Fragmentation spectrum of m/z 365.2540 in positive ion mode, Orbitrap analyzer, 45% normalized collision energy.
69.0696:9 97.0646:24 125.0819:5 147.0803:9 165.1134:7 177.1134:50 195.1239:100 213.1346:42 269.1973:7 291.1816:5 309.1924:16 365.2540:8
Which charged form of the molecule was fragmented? [M+H]+. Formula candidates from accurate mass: C19H40O2S2 (-0.7 ppm), C19H32N4O3 (-2.0 ppm), C12H29FN10O2 (+2.3 ppm), C17H31F3N4O (+4.7 ppm); 10 CHNOPSFCl formulas within 5 ppm. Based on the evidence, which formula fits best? C19H32N4O3. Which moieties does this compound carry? morpholine. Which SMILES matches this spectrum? CC(C)Cn1c(C2CCCO2)nnc1N1CC(C)OC2(CCOCC2)C1.
